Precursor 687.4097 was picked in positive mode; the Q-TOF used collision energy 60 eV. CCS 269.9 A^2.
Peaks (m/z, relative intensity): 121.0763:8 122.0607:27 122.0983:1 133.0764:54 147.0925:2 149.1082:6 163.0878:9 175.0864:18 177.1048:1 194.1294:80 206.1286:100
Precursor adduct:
[2M+H]+
Empirical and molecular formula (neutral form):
C18H25N5O2
Major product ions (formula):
206.1286 C11H16N3O+, 194.1294 C10H16N3O+, 175.0864 C10H11N2O+, 163.0878 C9H11N2O+, 149.1082 C9H13N2+, 133.0764 C8H9N2+, 122.0607 C7H8NO+, 121.0763 C7H9N2+
Annotated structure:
CCc1[nH]ccc1C(=O)NCC1CCC(=O)N(C)C1c1cnn(C)c1
